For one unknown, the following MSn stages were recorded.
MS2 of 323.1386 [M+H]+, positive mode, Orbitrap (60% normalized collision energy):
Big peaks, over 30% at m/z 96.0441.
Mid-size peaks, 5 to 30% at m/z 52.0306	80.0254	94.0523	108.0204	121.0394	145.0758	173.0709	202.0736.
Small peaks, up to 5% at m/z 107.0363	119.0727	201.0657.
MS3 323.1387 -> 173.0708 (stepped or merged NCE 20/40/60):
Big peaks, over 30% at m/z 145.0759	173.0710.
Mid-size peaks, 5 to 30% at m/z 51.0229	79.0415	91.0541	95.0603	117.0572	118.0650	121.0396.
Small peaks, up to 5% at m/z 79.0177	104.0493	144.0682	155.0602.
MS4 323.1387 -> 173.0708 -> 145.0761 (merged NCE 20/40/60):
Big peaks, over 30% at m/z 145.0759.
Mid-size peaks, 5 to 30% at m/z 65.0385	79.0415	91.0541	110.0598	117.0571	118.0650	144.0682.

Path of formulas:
C19H19N2O3+ -(C9H10O2)-> C10H9N2O+ -(CO)-> C9H9N2+
1. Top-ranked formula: C19H18N2O3
2. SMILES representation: Cc1ccc(C)c(OCc2ccc(C(=O)Nc3ccncc3)o2)c1
